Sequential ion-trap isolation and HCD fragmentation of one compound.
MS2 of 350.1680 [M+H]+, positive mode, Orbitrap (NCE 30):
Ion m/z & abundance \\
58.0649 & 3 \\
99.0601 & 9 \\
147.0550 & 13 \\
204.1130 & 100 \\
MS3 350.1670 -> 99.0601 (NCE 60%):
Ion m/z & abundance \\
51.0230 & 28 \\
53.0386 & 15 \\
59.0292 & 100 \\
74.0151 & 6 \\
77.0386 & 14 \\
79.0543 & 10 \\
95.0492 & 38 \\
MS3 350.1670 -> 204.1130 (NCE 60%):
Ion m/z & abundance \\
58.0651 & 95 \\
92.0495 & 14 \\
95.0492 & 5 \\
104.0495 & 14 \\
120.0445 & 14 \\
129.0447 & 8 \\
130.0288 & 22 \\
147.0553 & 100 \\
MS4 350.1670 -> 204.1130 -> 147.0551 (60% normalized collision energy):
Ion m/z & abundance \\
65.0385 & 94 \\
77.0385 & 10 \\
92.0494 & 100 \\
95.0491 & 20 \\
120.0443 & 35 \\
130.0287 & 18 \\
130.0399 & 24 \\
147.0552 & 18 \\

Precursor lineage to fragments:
C18H22F2N3O2+ -(C12H14FN3O2)-> C6H8F+
C18H22F2N3O2+ -(C7H8F2O)-> C11H14N3O+ -(C3H7N)-> C8H7N2O+
Which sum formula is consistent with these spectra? C18H21F2N3O2
Structure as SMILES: CCN(Cc1nc2ccccc2c(=O)[nH]1)C(=O)C1CCC(F)(F)CC1
